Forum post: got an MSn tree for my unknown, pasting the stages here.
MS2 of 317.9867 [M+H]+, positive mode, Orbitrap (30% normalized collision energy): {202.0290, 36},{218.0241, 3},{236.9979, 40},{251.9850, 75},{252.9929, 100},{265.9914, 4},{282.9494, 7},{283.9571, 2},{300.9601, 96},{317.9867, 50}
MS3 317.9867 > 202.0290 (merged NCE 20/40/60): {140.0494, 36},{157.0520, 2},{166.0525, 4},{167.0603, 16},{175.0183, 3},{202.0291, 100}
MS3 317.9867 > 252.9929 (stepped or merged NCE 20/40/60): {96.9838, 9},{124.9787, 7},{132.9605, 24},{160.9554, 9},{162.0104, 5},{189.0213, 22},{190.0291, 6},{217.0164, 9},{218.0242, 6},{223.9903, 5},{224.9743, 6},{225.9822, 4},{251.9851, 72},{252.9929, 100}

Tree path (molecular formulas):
C11H10Cl2N3O2S+ -(ClH3NO2S)-> C11H7ClN2+
FORMULA: C11H9Cl2N3O2S
SMILES: NS(=O)(=O)c1cccnc1Nc1cccc(Cl)c1Cl
NAME: 2-(2,3-dichloroanilino)-3-pyridinesulfonamide
